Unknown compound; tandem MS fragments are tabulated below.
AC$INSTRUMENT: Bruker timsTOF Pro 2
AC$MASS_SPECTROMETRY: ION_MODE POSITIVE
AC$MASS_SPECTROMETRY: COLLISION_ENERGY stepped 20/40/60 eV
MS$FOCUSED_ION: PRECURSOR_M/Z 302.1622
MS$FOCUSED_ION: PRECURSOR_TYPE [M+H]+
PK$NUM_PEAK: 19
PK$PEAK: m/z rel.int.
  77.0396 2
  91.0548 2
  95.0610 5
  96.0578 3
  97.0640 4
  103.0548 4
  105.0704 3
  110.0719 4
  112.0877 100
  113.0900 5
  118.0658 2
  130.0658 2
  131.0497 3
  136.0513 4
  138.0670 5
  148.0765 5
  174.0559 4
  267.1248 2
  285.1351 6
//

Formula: C15H19N5O2. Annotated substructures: amide; urea; benzene ring; pyrazole. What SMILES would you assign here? Cc1cn(C)nc1NC(=O)NCCc1cccc(C(N)=O)c1. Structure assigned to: 3-(2-{[(1,4-dimethyl-1H-pyrazol-3-yl)carbamoyl]amino}ethyl)benzamide.
